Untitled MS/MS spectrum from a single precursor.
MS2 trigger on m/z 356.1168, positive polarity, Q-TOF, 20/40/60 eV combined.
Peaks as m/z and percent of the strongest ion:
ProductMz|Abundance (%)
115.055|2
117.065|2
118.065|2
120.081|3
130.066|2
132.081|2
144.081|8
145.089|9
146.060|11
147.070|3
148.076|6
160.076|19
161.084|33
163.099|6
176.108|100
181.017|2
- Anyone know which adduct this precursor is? [M+H]+
- Formula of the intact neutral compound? C19H18ClN3O2
- Annotation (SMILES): COc1ccc2c(c1NCc1nnc(-c3ccccc3Cl)o1)CCC2
- Name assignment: N-{[5-(2-chlorophenyl)-1,3,4-oxadiazol-2-yl]methyl}-5-methoxy-2,3-dihydro-1H-inden-4-amine
